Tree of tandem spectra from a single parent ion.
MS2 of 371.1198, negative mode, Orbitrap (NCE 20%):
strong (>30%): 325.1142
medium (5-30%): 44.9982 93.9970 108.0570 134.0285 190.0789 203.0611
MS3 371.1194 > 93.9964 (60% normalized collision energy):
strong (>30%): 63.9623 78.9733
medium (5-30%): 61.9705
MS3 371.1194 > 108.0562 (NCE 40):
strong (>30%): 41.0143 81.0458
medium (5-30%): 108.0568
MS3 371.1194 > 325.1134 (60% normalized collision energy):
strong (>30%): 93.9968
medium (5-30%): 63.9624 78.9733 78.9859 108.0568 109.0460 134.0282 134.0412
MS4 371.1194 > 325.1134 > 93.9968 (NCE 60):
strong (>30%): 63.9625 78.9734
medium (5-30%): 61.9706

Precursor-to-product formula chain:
C15H20FN4O4S- -(C14H16FN3O2)-> CH4NO2S-
C15H20FN4O4S- -(C10H14FNO4S)-> C5H6N3-
C15H20FN4O4S- -(CH2O2)-> C14H18FN4O2S- -(C13H14FN3)-> CH4NO2S-
Adduct: [M+HCOO]-
Formula: C14H19FN4O2S
Smiles: Cc1cc(F)ccc1Cn1cc(C(C)(C)NS(C)(=O)=O)nn1
